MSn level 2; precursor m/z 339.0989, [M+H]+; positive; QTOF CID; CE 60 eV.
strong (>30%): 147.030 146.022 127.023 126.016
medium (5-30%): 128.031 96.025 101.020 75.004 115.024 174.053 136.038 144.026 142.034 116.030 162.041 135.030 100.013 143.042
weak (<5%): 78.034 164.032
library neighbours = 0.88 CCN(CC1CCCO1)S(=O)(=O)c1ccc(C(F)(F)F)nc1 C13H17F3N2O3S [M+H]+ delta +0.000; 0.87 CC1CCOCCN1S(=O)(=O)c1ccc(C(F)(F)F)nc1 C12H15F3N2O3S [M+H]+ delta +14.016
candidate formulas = C13H17F3N2O3S (+1.3 ppm), C16H11FN6O2 (-3.3 ppm), C9H16F5N4O2P (-4.4 ppm), C13H12F2N6O3 (-6.7 ppm); 95 CHNOPSFCl formulas within 10 ppm
formula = C13H17F3N2O3S
smiles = CC1CN(S(=O)(=O)c2ccc(C(F)(F)F)nc2)C(C)(C)CO1
